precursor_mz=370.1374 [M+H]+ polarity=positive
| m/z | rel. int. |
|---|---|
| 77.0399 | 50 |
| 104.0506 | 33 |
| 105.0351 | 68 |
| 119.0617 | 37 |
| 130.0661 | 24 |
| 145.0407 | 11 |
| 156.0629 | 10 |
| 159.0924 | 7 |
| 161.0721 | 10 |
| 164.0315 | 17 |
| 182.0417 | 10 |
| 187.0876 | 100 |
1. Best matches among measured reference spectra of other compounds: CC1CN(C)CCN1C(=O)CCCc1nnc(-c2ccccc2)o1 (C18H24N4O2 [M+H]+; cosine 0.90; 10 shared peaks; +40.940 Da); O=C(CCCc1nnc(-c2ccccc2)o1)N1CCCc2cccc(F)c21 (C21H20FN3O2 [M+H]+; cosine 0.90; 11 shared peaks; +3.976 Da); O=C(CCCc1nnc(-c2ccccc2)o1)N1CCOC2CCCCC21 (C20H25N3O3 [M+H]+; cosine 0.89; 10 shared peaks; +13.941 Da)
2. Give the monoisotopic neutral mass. 369.1289
3. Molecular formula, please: C20H17F2N3O2
4. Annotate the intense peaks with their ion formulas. 182.0417 C9H6F2NO+; 164.0315 C9H4F2N+; 156.0629 C8H8F2N+
5. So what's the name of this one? 1-(4,6-difluoro-2,3-dihydro-1H-indol-1-yl)-4-(5-phenyl-1,3,4-oxadiazol-2-yl)butan-1-one
6. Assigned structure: O=C(CCCc1nnc(-c2ccccc2)o1)N1CCc2c(F)cc(F)cc21
7. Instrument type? Bruker timsTOF Pro 2
8. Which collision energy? 60 eV
9. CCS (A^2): 190.2
